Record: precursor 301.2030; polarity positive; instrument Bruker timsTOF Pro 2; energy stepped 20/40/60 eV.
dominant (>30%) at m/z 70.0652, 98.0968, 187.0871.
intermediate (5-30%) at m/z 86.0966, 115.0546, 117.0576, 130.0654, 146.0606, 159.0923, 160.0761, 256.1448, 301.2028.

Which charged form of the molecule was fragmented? [M+H]+
What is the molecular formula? C17H24N4O
Structural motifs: methoxy, secondary amine, tertiary amine, benzene ring, pyrazole
Predicted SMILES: COc1ccccc1-n1nccc1CNCC1(N(C)C)CC1
